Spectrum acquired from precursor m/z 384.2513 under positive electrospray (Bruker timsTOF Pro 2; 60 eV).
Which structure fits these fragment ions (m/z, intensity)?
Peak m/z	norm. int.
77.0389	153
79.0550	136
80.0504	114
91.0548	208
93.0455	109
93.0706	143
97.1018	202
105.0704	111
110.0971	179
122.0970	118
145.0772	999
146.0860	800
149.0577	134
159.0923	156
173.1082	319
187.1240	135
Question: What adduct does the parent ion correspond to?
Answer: [M+H]+
Question: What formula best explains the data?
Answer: C20H29N7O
Question: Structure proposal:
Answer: CC(C)(C(=O)NCC12CCCC1CN(c1ccc3nnnn3n1)C2)C1CCC1
